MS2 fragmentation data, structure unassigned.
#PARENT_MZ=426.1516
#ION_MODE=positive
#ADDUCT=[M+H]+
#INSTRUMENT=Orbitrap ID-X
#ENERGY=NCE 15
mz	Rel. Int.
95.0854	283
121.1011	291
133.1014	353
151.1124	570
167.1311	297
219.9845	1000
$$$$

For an [M+H]+ ion, the uncharged species has mass 426.1516 - 1.0073 = 425.1443 Da.
Against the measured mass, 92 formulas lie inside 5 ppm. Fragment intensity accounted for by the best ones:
C19H27N3O4S2 +0.1 ppm, 100%
C16H23ClF3N5O3 +0.4 ppm, 100%
C15H24FN3O10 -0.6 ppm, 100%
C18H23N3O9 +2.1 ppm, 100%
C21H28ClNO4S +3.7 ppm, 100%
Tie-break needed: C21H28ClNO4S = C18H23N3O9 on fragment coverage. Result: C21H28ClNO4S (+3.7 ppm, RDBE 8).
Fragment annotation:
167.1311 C10H17NO+, loss of C11H12ClO3S
151.1124 C10H15O+, loss of C11H14ClNO3S
133.1014 C10H13+, loss of C11H16ClNO4S
121.1011 C9H13+, loss of C12H16ClNO4S
95.0854 C7H11+, loss of C14H18ClNO4S
Explained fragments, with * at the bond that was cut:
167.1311 *N1CC2(CCOCC2)C1C1CC1
151.1124 *CC1(C(*)C2CC2)CCOCC1
Conclusion: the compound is O=S(=O)(c1cc(Cl)ccc1OCC1CCC1)N1CC2(CCOCC2)C1C1CC1, formula C21H28ClNO4S.
